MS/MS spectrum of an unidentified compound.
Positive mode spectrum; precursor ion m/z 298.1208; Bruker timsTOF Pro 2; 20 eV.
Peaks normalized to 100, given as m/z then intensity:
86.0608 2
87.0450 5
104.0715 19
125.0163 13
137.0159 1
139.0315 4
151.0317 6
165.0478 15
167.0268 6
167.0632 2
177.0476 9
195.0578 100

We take [M+H]+, so the intact neutral weighs 298.1208 - 1.0073 = 297.1135 Da.
formula_candidates=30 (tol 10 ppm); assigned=C15H20ClNO3; error=+1.2 ppm; rdbe=6
Peak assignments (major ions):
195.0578 C11H12ClO+, loss of C4H9NO2
177.0476 C11H10Cl+, loss of C4H11NO3
167.0268 C9H8ClO+, loss of C6H13NO2
165.0478 C10H10Cl+, loss of C5H11NO3
151.0317 C9H8Cl+, loss of C6H13NO3
125.0163 C7H6Cl+, loss of C8H15NO3; chlorobenzyl
104.0715 C4H10NO2+, loss of C11H11ClO
It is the C15H20ClNO3 compound drawn as O=C(O)CCCNC1(c2ccc(Cl)cc2)CCOCC1.
